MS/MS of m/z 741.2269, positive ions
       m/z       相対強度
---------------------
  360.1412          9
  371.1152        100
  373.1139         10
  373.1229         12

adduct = [2M+H]+
formula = C18H18N4O3S
instrument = Bruker timsTOF Pro 2
collision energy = 40 eV
ccs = 254.1
